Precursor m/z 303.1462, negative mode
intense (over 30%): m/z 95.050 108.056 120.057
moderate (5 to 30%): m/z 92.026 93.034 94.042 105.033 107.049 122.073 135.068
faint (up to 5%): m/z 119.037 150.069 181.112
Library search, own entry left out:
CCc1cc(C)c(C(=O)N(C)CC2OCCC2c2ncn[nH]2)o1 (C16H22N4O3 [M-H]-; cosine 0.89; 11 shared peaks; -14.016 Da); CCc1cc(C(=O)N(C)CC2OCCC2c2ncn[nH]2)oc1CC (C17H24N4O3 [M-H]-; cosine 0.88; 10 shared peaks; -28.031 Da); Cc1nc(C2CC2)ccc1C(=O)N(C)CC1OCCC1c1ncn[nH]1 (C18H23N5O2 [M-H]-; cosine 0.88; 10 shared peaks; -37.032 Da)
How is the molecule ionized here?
[M-H]-
Formula:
C15H20N4O3
Fragment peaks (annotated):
120.057 C6H6N3-, 108.056 C5H6N3-, 95.050 C6H7O-
Enter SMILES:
Cc1cc(C(=O)N(C)CC2OCCC2c2ncn[nH]2)oc1C
Which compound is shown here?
N,4,5-trimethyl-N-{[(2S,3S)-3-(1H-1,2,4-triazol-5-yl)oxolan-2-yl]methyl}furan-2-carboxamide
MS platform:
Bruker timsTOF Pro 2
CE:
60 eV
CCS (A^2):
181.5
